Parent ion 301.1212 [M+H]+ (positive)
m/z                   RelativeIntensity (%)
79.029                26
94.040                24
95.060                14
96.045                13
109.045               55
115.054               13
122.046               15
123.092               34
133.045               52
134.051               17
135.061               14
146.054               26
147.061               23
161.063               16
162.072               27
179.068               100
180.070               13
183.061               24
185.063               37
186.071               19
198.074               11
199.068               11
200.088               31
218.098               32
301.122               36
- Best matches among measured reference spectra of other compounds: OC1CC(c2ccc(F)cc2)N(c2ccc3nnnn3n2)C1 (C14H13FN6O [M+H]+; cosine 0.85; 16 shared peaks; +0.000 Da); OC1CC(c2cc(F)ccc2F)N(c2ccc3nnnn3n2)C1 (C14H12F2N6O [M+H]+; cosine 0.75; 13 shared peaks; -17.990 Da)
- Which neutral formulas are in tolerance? C11H22FO6P (+0.4 ppm), C16H17ClN4 (-0.8 ppm), C14H13FN6O (+1.5 ppm), C11H14F2N6O2 (-2.4 ppm), C8H15F3N6O3 (-6.2 ppm); 43 CHNOPSFCl formulas within 10 ppm
- What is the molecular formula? C14H13FN6O
- Major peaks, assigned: 179.068 C6H7N6O+, 162.072 C10H9FN+, 161.063 C10H8FN+, 147.061 C10H8F+, 146.054 C10H7F+, 133.045 C9H6F+, 122.046 C4H4N5+, 109.045 C7H6F+
- Key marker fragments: 109.045 = fluorobenzyl
- Assigned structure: OC1CC(c2cccc(F)c2)N(c2ccc3nnnn3n2)C1
- MS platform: Bruker timsTOF Pro 2
- Which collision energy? 40 eV
- CCS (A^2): 170.0
